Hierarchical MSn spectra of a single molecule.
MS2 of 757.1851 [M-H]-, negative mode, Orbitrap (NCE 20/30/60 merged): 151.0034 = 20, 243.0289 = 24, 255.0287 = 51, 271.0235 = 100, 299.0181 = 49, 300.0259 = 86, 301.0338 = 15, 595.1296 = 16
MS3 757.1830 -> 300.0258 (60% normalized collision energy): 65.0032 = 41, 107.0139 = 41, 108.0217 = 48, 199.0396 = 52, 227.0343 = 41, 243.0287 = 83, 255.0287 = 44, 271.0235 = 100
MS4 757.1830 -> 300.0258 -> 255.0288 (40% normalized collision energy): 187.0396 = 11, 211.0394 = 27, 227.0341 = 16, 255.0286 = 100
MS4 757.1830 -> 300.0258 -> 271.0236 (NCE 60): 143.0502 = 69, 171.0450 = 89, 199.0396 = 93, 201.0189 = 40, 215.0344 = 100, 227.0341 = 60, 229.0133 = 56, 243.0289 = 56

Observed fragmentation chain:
C32H37O21- -(C17H29O14)-> C15H8O7- -(CHO2)-> C14H7O5-
C32H37O21- -(C17H29O14)-> C15H8O7- -(CHO)-> C14H7O6-
FORMULA: C32H38O21
SMILES: O=c1c(OC2OC(CO)C(O)C(OC3OC(CO)C(O)C(O)C3OC3OCC(O)C(O)C3O)C2O)c(-c2ccc(O)c(O)c2)oc2cc(O)cc(O)c12
